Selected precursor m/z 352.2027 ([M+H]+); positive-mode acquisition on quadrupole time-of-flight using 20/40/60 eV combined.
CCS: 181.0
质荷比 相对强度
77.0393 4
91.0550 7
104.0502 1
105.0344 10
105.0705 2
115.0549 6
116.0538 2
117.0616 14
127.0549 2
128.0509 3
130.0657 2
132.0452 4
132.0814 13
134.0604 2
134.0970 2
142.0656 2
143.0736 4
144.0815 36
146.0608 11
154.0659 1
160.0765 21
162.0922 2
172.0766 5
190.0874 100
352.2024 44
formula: C21H25N3O2
rdbe: 11
groups: amide, aniline nitrogen, benzene ring, piperazine, morpholine
smiles: O=C(c1ccccc1N1CCOCC1)N1CCN(c2ccccc2)CC1
